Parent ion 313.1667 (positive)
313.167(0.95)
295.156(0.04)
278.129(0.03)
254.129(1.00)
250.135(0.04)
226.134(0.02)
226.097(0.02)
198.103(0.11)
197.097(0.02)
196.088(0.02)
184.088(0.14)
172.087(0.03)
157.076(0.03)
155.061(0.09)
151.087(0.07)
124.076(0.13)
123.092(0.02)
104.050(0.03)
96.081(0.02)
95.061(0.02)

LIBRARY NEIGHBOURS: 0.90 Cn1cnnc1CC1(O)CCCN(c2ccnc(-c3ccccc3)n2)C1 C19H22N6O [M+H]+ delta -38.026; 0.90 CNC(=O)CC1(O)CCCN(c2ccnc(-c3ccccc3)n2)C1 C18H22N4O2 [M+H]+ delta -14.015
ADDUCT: [M+H]+
FORMULA: C17H20N4O2
FRAGMENTS: 295.156 C17H19N4O+, 254.129 C15H16N3O+, 250.135 C16H16N3+, 198.103 C12H12N3+, 184.088 C11H10N3+, 155.061 C10H7N2+, 124.076 C7H10NO+
NEUTRAL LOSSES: H2O (water) to 295.156
SMILES: NC(=O)CC1(O)CCCN(c2ccnc(-c3ccccc3)n2)C1
INSTRUMENT: Bruker timsTOF Pro 2
COLLISION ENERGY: stepped 20/40/60 eV
CCS: 174.7
